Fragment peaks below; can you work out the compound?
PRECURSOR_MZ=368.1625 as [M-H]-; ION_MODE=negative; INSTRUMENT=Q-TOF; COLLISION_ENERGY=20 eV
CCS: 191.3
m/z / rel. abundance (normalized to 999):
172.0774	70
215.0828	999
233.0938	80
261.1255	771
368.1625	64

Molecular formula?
C20H23N3O4
Annotated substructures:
amide; benzene ring; pyridine; pyrrolidine
Write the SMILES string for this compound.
CCOc1ccccc1C(=O)N1CCCC1C(=O)NCc1ccc(O)nc1
What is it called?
1-(2-ethoxybenzoyl)-N-[(6-hydroxypyridin-3-yl)methyl]pyrrolidine-2-carboxamide
